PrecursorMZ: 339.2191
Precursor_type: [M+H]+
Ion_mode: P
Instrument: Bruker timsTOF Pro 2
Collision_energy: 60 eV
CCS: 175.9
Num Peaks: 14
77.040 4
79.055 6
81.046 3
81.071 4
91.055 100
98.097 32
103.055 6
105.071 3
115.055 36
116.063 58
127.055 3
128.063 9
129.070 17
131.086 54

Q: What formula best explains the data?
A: C20H26N4O
Q: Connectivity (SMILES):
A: O=C(NCc1ccc(C2CC2)cc1)N1CCC(Cn2cccn2)CC1
Q: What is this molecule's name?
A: N-[(4-cyclopropylphenyl)methyl]-4-[(1H-pyrazol-1-yl)methyl]piperidine-1-carboxamide
